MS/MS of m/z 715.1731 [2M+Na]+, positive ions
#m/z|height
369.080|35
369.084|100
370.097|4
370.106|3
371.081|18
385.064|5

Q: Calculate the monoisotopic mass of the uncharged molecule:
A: 346.0922
Q: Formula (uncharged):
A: C16H18N4OS2
Q: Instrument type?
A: Bruker timsTOF Pro 2
Q: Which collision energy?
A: 20 eV
Q: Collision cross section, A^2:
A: 242.7
